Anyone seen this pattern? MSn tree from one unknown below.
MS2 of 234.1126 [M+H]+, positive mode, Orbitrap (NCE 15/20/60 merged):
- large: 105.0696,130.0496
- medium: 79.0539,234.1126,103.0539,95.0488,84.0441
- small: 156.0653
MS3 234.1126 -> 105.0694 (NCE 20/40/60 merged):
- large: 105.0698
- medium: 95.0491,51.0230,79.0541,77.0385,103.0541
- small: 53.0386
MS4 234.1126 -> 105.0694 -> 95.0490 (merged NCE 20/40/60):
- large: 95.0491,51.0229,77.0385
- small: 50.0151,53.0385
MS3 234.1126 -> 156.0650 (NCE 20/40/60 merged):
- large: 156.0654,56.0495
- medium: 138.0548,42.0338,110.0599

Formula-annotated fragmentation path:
C13H16NO3+ -(C5H7NO3)-> C8H9+
C13H16NO3+ -(C6H6)-> C7H10NO3+
Q: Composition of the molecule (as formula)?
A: C13H15NO3
Q: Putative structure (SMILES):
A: O=C(O)C1CC(=O)N(C(C)c2ccccc2)C1
